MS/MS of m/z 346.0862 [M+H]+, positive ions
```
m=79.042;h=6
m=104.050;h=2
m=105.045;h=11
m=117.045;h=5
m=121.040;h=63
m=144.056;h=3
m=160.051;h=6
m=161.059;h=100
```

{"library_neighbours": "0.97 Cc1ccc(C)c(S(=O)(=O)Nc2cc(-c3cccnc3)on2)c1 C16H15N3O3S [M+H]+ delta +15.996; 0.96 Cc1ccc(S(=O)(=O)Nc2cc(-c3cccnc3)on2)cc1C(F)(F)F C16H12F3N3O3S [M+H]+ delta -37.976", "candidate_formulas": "C16H15N3O4S (+1.7 ppm), C12H15N3O9 (-5.5 ppm), C17H16NO5P (+6.7 ppm), C15H18F2NO2PS (+7.3 ppm), C16H16ClN5S (-7.4 ppm); 89 CHNOPSFCl formulas within 10 ppm", "formula": "C16H15N3O4S", "fragments": "160.051 C8H6N3O+, 117.045 C7H5N2+, 79.042 C5H5N+", "rdbe": "11", "smiles": "CCOc1cccc(S(=O)(=O)Nc2cc(-c3cccnc3)on2)c1", "instrument": "Bruker timsTOF Pro 2", "collision_energy": "40 eV", "ccs": "192.4"}
